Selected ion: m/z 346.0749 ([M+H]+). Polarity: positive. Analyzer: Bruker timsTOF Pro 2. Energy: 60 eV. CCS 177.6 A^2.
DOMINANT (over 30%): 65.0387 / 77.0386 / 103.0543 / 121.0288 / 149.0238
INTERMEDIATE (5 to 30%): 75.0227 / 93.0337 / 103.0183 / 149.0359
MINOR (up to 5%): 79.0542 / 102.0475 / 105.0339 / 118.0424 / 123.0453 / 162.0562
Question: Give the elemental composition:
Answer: C17H15NO5S
Question: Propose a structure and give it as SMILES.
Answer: CN(C(=O)c1ccc(C(=O)O)cc1)C1CS(=O)(=O)c2ccccc21
Question: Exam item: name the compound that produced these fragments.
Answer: 4-[(1,1-dioxo-2,3-dihydro-1lambda6-benzothiophen-3-yl)(methyl)carbamoyl]benzoic acid
